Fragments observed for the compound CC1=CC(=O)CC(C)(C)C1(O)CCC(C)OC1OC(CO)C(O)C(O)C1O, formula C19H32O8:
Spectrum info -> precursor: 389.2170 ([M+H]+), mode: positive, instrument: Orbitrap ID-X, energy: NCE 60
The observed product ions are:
S, > 30 %: 69.0332	107.0853	125.0958	149.0960
M, 5–30 %: 43.0178	55.0541	69.0696	81.0697	83.0489	83.0853	85.0281	93.0697	95.0854	105.0696	109.1011	111.0803	121.1010	139.0751	151.1117	153.0910
